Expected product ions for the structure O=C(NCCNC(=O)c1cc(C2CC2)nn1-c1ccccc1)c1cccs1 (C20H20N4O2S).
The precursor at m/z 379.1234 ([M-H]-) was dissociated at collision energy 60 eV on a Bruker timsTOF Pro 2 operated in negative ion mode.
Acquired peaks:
{82.9974, 100} <C4H3S->
{92.0521, 11} <C6H6N->
{92.0540, 11}
{116.0496, 16}
{117.0557, 17}
